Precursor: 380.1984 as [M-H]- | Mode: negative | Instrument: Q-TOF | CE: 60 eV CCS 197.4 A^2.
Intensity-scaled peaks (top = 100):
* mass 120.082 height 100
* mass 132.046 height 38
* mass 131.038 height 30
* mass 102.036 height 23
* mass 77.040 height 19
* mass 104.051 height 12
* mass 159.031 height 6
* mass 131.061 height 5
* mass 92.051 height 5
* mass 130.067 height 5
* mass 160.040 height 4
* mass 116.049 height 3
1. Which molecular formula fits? C22H27N3O3
2. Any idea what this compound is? N-(2,3-dimethylphenyl)-2-({2-[2-(hydroxymethyl)pyrrolidine-1-carbonyl]phenyl}amino)acetamide
3. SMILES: Cc1cccc(NC(=O)CNc2ccccc2C(=O)N2CCCC2CO)c1C
